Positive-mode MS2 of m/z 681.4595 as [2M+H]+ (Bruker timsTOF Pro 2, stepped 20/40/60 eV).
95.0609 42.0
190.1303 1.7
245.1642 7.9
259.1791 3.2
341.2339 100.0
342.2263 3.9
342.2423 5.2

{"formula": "C20H28N4O", "smiles": "Cn1cc(CN2CCCN(C(=O)CCCc3ccccc3)CC2)cn1"}
